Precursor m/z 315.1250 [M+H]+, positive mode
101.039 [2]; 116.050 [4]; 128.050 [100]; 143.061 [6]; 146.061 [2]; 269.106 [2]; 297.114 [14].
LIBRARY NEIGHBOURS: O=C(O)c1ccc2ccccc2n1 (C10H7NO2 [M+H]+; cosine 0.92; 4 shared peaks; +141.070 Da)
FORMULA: C19H14N4O
NAME: N-[3-(1H-pyrazol-5-yl)phenyl]quinoline-2-carboxamide
SMILES: c1cc2ccccc2nc1C(=O)Nc1cccc(-c2ccn[nH]2)c1
INSTRUMENT: Bruker timsTOF Pro 2
COLLISION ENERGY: 40 eV
CCS: 177.4
